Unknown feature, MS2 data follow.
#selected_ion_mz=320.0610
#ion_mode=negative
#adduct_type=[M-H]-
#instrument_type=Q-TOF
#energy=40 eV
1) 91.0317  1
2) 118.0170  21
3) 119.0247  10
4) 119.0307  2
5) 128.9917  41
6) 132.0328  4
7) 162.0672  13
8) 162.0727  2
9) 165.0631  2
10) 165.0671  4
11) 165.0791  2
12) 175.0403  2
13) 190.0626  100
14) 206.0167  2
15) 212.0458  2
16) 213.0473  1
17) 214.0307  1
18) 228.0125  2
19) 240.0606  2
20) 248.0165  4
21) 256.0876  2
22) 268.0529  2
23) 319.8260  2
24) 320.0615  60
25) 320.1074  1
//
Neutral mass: 321.0680
Ion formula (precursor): C15H12ClFN3O2-
Which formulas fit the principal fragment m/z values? 190.0626 C9H8N3O2-; 162.0672 C8H8N3O-; 128.9917 C6H3ClF-
m/z 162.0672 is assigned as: C8H8N3O-
How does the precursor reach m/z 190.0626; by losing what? C6H4ClF
Identify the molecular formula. C15H13ClFN3O2
IHD? 10
Notes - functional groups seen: amide, benzene ring, pyridine, aryl fluoride, aryl chloride
Deduced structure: c1(C(=O)N(C)C)cc(NC(=O)c2cc(F)cc(Cl)c2)ccn1
